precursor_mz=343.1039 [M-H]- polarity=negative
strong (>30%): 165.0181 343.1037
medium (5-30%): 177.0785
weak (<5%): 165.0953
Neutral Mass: 344.1107
Formula: C17H17FN4OS
Fragments: 177.0785 C8H9N4O-; 165.0181 C9H6FS-
Smiles: Cc1nnc2n1CC(NC(=O)c1sc3cccc(F)c3c1C)CC2
Instrument: Bruker timsTOF Pro 2
Collision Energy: 20 eV
Ccs: 184.8
